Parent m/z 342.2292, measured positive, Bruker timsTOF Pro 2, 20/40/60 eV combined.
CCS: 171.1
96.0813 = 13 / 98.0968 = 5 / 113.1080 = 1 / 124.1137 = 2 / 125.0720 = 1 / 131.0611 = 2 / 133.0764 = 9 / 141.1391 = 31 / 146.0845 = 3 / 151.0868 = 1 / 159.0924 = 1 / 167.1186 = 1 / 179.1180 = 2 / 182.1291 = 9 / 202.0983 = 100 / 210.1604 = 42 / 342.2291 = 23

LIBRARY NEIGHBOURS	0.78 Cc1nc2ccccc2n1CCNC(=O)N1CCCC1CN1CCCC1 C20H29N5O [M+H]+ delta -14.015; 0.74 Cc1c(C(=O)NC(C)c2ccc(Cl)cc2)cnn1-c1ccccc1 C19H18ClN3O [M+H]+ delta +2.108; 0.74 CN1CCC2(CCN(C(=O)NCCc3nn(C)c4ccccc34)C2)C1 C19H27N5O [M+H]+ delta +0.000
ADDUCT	[M+H]+
FORMULA	C19H27N5O
FRAGMENTS	210.1604 C11H20N3O+; 202.0983 C11H12N3O+; 141.1391 C8H17N2+; 133.0764 C8H9N2+; 96.0813 C6H10N+
SMILES	Cc1nc2ccccc2n1CCNC(=O)N1CCC2CCC(C1)N2C
NAME	9-methyl-N-[2-(2-methyl-1H-1,3-benzodiazol-1-yl)ethyl]-3,9-diazabicyclo[4.2.1]nonane-3-carboxamide
